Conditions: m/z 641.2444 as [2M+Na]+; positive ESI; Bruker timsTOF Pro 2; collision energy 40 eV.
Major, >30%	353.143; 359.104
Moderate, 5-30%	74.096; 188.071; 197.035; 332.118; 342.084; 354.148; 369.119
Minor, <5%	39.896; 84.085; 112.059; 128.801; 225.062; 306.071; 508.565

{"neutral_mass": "309.1277", "formula": "C18H16FN3O", "rdbe": "12", "smiles": "Cc1cc(C)cc(C(=O)Nc2c[nH]nc2-c2ccccc2F)c1"}
